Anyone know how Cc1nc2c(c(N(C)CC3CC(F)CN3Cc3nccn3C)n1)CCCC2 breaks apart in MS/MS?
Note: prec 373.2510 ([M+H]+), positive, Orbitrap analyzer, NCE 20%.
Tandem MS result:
373.2507[100]
353.2444[2]
196.1244[36]
95.0603[8]
